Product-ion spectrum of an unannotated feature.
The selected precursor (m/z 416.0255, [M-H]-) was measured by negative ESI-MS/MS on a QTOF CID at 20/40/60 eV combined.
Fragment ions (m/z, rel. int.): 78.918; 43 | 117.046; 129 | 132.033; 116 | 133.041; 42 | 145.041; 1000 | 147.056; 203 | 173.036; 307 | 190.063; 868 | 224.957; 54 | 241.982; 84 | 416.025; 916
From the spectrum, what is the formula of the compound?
C18H16BrN3O4
Annotated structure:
O=C(O)CC(NC(=O)Cn1c(=O)[nH]c2ccccc21)c1ccc(Br)cc1
